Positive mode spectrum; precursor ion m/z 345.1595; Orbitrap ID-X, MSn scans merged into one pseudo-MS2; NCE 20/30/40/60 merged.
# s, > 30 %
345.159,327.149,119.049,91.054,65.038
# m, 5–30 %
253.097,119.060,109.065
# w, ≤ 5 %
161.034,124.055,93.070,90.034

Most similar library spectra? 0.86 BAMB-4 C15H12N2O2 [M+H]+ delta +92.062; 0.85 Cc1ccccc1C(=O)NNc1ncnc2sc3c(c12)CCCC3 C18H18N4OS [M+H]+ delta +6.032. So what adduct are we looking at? [M+H]+. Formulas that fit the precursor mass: C14H21F5N2O2 (-0.3 ppm), C15H30Cl2O4 (+0.3 ppm), C22H20N2O2 (-0.7 ppm), C12H26F2N4OS2 (+1.8 ppm), C17H23F3N2S (-3.4 ppm); 31 CHNOPSFCl formulas within 5 ppm. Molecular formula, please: C22H20N2O2. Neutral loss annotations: H2O (water) to 327.149. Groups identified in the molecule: amide, benzene ring. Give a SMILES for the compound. Cc1ccc(C(=O)Nc2cccc(NC(=O)c3ccc(C)cc3)c2)cc1.
